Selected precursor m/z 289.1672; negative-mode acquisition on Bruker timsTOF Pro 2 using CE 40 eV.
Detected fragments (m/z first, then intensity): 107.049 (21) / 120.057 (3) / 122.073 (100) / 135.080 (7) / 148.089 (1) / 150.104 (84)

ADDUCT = [M-H]-
FORMULA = C15H22N4O2
SMILES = Cn1nc(C2CCC2)cc1NC(=O)NC1CC2CCC1O2
